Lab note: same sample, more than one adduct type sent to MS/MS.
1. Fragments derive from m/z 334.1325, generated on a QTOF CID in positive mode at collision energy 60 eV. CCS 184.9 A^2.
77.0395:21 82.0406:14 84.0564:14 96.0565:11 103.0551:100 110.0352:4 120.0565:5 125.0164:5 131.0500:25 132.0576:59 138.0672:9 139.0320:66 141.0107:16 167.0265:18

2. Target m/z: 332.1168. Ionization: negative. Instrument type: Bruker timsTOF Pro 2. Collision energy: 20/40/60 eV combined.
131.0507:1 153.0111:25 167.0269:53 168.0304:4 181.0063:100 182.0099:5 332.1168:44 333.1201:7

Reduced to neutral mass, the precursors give 333.1252 from 334.1325 as [M+H]+; 333.1241 from 332.1168 as [M-H]-.
Formula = C17H20ClN3O2
Fragments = from the [M+H]+ precursor, 167.0265 C9H8ClO+, 139.0320 C8H8Cl+, 131.0500 C9H7O+, 103.0551 C8H7+, 77.0395 C6H5+
Smiles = Clc1ccc2c(c1)CC(C(=O)Nc1cnn(CC(C)C)c1)CO2
Name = 6-chloro-N-[1-(2-methylpropyl)-1H-pyrazol-4-yl]-3,4-dihydro-2H-1-benzopyran-3-carboxamide
